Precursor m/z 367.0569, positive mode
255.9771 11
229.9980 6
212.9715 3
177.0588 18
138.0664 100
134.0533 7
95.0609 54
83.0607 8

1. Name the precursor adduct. [M+H]+
2. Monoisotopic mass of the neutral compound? 366.0492
3. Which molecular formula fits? C15H16BrFN4O
4. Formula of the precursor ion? C15H17BrFN4O+
5. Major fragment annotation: 255.9771 C10H8BrFNO+; 229.9980 C9H10BrFN+; 138.0664 C6H8N3O+; 134.0533 C9H7F+; 95.0609 C5H7N2+; 83.0607 C4H7N2+
6. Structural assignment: Cn1nccc1CNC(=O)N1CCc2c(Br)ccc(F)c2C1
7. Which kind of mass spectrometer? Bruker timsTOF Pro 2
8. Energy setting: 40 eV
9. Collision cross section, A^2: 180.1
